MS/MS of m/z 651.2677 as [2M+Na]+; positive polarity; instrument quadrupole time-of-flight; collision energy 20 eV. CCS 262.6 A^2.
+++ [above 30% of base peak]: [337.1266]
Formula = C16H18N4O3
Fragments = 337.1266 C16H18N4NaO3+
